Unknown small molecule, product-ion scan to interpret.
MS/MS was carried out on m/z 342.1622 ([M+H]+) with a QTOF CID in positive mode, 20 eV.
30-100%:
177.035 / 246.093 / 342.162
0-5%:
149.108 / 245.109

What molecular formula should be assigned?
C19H20FN3O2
Annotation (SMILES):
Cc1n[nH]c(C)c1C1CCCN1C(=O)c1cc2c(C)ccc(F)c2o1
State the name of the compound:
4-[1-(7-fluoro-4-methyl-1-benzofuran-2-carbonyl)pyrrolidin-2-yl]-3,5-dimethyl-1H-pyrazole
